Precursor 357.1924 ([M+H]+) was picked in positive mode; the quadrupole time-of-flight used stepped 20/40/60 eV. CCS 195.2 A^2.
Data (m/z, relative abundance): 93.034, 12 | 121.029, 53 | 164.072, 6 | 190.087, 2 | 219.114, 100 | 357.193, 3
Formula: C19H24N4O3
Smiles: O=C(c1cccc(O)c1)N1CCN(Cc2nc(C3CCCC3)no2)CC1
